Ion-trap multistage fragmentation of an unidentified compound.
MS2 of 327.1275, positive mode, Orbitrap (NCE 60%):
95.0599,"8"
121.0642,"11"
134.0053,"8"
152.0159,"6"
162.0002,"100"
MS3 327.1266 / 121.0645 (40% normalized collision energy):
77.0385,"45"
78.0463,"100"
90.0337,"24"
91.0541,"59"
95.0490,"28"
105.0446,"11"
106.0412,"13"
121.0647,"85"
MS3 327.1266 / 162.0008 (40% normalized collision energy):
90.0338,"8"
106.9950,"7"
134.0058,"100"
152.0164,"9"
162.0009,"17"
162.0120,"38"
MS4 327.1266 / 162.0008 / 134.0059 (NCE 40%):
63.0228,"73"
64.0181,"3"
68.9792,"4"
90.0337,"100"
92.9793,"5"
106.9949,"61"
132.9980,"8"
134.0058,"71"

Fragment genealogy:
C17H19N4OS+, minus C9H15N3 gives C8H4NOS+, minus CO gives C7H4NS+
{"adduct": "[M+H]+", "formula": "C17H18N4OS", "smiles": "C(=O)(c1ccc2ncsc2c1)N1CCCC(c2cnn(C)c2)C1"}
